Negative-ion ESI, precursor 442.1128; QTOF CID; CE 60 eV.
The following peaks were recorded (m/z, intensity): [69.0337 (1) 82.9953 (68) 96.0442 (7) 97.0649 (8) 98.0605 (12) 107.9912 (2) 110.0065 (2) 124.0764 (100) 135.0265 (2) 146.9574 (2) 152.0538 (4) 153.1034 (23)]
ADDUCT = [M+HCOO]-
FORMULA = C17H23N3O4S2
RDBE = 8
SMILES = CC1CC(NC(=O)N2CC(NC(=O)C3CCC3)C2)c2ccsc2S1(=O)=O
